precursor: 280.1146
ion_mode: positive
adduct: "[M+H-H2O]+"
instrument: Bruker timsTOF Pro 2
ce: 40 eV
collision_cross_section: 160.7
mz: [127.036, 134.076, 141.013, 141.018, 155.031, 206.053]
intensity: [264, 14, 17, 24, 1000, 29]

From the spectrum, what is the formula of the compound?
C15H17F2NO3
What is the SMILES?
O=C(O)CC1CCCCN1C(=O)c1ccc(C(F)F)cc1
